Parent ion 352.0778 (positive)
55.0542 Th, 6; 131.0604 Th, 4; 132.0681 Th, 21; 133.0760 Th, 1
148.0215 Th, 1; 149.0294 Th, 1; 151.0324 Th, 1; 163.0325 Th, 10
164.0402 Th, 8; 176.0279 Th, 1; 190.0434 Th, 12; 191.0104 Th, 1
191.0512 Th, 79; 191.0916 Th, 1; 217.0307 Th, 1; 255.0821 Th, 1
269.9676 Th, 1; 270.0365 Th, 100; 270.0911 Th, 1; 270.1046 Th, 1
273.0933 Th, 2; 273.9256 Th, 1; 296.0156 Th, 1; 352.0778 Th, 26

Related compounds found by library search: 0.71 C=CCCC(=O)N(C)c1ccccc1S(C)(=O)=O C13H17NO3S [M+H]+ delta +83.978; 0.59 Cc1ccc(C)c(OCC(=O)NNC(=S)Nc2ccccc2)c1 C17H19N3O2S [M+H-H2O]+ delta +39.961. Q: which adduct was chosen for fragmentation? [M+H]+. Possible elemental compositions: C10H18ClN7OS2 (+0.7 ppm), C9H18N7O2PS2 (+1.2 ppm), C15H17N3O3S2 (-1.7 ppm), C13H17ClF2N3O2P (-2.8 ppm), C9H13F4N3O7 (+4.4 ppm); 54 CHNOPSFCl formulas within 5 ppm. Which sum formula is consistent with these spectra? C15H17N3O3S2. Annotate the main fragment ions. 270.0365 C10H12N3O2S2+, 191.0512 C9H9N3S+, 190.0434 C9H8N3S+. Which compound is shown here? N-[4-(4-methanesulfonamidophenyl)-1,3-thiazol-2-yl]pent-4-enamide. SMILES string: C=CCCC(=O)Nc1nc(-c2ccc(NS(C)(=O)=O)cc2)cs1. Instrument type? Orbitrap ID-X. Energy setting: merged NCE 20/30/60.
